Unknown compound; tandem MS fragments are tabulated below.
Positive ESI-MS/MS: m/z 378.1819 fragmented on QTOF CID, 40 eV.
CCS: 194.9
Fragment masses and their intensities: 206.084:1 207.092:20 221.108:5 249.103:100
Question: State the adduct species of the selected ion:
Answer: [M+H]+
Question: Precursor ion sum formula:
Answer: C22H24N3O3+
Question: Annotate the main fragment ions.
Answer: 249.103 C16H13N2O+; 221.108 C15H13N2+; 207.092 C14H11N2+
Question: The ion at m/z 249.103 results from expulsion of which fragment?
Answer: C6H11NO2
Question: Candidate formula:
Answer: C22H23N3O3
Question: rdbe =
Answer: 13
Question: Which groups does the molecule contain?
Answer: carboxylic acid; amide; benzene ring; pyrrolidine; imidazole
Question: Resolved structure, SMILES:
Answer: CC1(C(=O)O)CCN(C(=O)CCc2nc3ccccc3n2-c2ccccc2)C1
Question: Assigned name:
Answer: 3-methyl-1-[3-(1-phenyl-1H-1,3-benzodiazol-2-yl)propanoyl]pyrrolidine-3-carboxylic acid
